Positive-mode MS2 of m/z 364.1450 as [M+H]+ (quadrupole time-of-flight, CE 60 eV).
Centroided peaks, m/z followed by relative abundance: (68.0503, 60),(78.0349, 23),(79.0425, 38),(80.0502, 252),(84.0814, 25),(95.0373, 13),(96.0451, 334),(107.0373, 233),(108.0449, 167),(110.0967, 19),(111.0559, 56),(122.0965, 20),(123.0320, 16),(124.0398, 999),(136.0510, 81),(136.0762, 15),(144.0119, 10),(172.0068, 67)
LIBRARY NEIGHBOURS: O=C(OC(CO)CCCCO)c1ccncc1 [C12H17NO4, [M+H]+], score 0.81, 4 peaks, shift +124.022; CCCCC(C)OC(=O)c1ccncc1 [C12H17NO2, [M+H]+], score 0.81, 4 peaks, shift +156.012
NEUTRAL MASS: 363.1365
FORMULA: C16H21N5O3S
FRAGMENTS: 136.0510 C6H6N3O+, 108.0449 C6H6NO+, 80.0502 C5H6N+
SMILES: Cc1nnccc1NC(=O)c1cc(S(=O)(=O)N2CCCCC2)cn1C
